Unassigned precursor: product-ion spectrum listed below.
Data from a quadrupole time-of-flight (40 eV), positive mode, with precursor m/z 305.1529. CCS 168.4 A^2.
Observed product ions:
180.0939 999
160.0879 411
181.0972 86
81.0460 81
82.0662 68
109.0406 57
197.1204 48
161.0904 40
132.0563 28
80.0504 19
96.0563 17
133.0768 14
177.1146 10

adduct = [M+H]+
neutral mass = 304.1448
precursor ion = C14H18FN6O+
fragments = 197.1204 C9H14FN4+, 180.0939 C9H11FN3+, 109.0406 C5H5N2O+, 82.0662 C5H8N+
formula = C14H17FN6O
rdbe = 9
groups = amide; aniline nitrogen; pyrrolidine; pyrazole
smiles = O=C(Cc1ccn[nH]1)NCC1CC(F)CN1c1cccnn1
